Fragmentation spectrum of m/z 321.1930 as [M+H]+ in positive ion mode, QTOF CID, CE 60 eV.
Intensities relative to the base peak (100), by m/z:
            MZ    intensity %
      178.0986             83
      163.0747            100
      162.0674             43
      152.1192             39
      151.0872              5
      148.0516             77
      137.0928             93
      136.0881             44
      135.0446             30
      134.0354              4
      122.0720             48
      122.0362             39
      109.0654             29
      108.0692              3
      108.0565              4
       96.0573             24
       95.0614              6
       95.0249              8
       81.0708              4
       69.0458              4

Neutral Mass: 320.1848
Precursor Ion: C16H25N4O3+
Fragments: 178.0986 C9H12N3O+; 162.0674 C8H8N3O+; 148.0516 C7H6N3O+; 136.0881 C7H10N3+; 122.0362 C5H4N3O+
Formula: C16H24N4O3
Rdbe: 7
Groups: carboxylic acid; urea; pyrimidine
Smiles: CC(C)(C)c1ncc(NC(=O)NC2CCC(C(=O)O)CC2)cn1
